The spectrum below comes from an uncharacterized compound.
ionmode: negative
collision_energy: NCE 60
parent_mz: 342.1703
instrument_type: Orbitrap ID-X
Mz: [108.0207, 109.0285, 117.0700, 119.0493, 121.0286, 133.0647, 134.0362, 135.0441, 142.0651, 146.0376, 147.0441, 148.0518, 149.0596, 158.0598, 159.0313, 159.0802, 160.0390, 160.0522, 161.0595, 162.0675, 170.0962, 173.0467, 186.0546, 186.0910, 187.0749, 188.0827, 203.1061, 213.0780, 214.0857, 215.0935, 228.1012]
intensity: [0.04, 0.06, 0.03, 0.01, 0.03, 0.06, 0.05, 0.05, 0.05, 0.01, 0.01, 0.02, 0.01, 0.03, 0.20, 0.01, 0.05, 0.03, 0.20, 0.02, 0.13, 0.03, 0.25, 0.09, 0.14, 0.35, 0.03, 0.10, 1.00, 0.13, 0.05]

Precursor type [M-H]-; M(neutral) = 342.1703 + 1.0073 = 343.1776 Da.
Even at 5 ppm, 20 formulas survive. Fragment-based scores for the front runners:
C10H23F2N7O4 -1.1 ppm, 66%
C13H22FN7O3 +2.2 ppm, 61%
C20H25NO4 -2.3 ppm, 99%
The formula C20H25NO4 best accounts for the observed fragments, at -2.3 ppm and RDBE 9.
Product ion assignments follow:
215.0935 C13H13NO2-, loss of C7H11O2
214.0857 C13H12NO2-, loss of C7H12O2
213.0780 C13H11NO2-, loss of C7H13O2
188.0827 C12H12O2-, loss of C8H12NO2
187.0749 C12H11O2-, loss of C8H13NO2
186.0546 C11H8NO2-, loss of C9H16O2
170.0962 C12H12N-, loss of C8H12O4
161.0595 C10H9O2-, loss of C10H15NO2
159.0313 C9H5NO2-, loss of C11H19O2
The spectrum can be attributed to Cilomilast, C20H25NO4, c1c(C2(C#N)CCC(C(=O)O)CC2)ccc(OC)c1OC1CCCC1.
